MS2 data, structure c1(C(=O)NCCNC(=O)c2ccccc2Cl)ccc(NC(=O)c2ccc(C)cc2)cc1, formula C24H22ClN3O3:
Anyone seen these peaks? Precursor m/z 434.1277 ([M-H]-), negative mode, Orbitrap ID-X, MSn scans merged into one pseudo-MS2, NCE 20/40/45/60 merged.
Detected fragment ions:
<peaks>
mz[41.9982]=0.13 "CNO-"
mz[143.0251]=0.06 "C8H3N2O-"
mz[157.0407]=0.06 "C9H5N2O-"
mz[210.0921]=0.16 "C14H12NO-"
mz[235.0875]=0.24 "C15H11N2O-"
mz[249.1031]=0.41 "C16H13N2O-"
mz[279.1137]=1.00 "C17H15N2O2-"
mz[434.1277]=0.35 "C24H21ClN3O3-"
</peaks>
